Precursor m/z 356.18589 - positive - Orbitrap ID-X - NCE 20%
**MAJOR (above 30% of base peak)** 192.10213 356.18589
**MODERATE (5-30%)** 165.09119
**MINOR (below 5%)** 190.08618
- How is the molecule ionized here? [M+H]+
- Formula: C21H25NO4
- Can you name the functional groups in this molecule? methoxy; tertiary amine; benzene ring
- Library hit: Rotundine
- SMILES: COc1cc2c(cc1OC)C1Cc3ccc(OC)c(OC)c3CN1CC2
- Known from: Corydalis cava, Stephania venosa, Corydalis yanhusuo and 48 more
